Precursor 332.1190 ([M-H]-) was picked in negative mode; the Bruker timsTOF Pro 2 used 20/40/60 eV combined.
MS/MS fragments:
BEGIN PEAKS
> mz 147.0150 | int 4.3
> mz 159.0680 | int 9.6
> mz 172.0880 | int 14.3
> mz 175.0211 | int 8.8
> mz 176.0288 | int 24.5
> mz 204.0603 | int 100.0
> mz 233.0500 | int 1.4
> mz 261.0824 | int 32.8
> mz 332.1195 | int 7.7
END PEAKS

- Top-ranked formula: C15H19N5O2S
- Library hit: 3-ethyl-1-{2-[(4-ethyl-5-phenyl-4H-1,2,4-triazol-3-yl)sulfanyl]acetyl}urea
- Compound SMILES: n1nc(-c2ccccc2)n(CC)c1SCC(=O)NC(=O)NCC
